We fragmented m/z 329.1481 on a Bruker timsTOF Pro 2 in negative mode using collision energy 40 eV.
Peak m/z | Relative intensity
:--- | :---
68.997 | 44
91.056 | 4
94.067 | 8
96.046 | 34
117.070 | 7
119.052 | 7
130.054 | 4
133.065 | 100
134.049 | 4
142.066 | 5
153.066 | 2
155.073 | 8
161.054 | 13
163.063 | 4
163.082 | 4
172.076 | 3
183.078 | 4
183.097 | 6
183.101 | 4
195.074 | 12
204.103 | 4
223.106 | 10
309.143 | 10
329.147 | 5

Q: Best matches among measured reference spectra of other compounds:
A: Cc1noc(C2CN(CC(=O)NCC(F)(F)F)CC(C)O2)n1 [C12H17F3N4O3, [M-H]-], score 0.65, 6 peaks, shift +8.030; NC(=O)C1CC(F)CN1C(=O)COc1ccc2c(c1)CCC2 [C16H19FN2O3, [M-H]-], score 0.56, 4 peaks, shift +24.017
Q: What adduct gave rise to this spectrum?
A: [M-H]-
Q: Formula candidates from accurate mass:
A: C16H21F3N2O2 (-0.4 ppm), C11H27N2O7P (-0.6 ppm), C9H21F3N8S (-2.5 ppm); 43 CHNOPSFCl formulas within 10 ppm
Q: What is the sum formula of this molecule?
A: C16H21F3N2O2
Q: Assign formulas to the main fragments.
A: 161.054 C6H7F2N2O-; 133.065 C9H9O-; 96.046 C5H6NO-
Q: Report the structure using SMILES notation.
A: CC1COC(c2ccccc2)C(C)N1CC(=O)NCC(F)(F)F
